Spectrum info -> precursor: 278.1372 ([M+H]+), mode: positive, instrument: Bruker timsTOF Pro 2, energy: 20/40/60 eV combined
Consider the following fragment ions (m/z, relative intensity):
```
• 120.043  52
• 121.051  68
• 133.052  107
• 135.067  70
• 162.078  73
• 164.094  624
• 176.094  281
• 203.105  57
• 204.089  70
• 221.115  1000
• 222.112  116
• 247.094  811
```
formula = C11H15N7O2
smiles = CNC(=O)NC(=O)Cn1cnc2c(N(C)C)ncnc21
name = 1-{2-[6-(dimethylamino)-9H-purin-9-yl]acetyl}-3-methylurea
